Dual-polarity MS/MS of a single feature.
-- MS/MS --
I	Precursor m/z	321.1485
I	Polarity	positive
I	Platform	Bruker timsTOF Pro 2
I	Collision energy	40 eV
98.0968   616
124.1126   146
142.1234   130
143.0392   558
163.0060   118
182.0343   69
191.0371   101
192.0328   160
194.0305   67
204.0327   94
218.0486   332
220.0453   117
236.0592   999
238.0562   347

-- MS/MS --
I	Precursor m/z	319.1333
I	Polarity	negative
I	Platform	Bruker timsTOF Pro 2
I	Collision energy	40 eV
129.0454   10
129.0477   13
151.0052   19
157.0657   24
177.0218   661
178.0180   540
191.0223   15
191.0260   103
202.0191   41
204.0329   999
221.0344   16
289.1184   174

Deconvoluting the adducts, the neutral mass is 320.1412 from 321.1485 as [M+H]+, 320.1406 from 319.1333 as [M-H]-.
Q: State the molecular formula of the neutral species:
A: C16H21ClN4O
Q: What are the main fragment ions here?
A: from the [M-H]- precursor, 204.0329 C10H7ClN3-, 202.0191 C10H5ClN3-, 178.0180 C8H5ClN3-, 177.0218 C9H6ClN2-
Q: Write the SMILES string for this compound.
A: OCC(CN1CCCCC1)Nc1cnc2cc(Cl)ccc2n1
